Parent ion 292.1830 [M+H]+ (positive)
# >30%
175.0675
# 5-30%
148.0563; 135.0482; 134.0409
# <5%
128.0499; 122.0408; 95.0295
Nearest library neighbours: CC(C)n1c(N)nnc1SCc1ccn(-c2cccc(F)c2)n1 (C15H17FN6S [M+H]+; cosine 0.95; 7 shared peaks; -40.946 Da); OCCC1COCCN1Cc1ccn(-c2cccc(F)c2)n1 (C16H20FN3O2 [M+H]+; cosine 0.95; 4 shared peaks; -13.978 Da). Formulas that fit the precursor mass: C18H26ClN (+1.2 ppm), C16H22FN3O (+3.5 ppm), C11H22F5N3 (+8.0 ppm), C9H19F2N9 (+8.8 ppm), C11H25N5O2S (+9.7 ppm); 11 CHNOPSFCl formulas within 10 ppm. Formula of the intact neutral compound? C16H22FN3O. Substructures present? alcohol; secondary amine; benzene ring; pyrazole; aryl fluoride. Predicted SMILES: CCC(CC)(CO)NCc1ccn(-c2cccc(F)c2)n1. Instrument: Bruker timsTOF Pro 2. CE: 40 eV. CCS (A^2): 172.2.
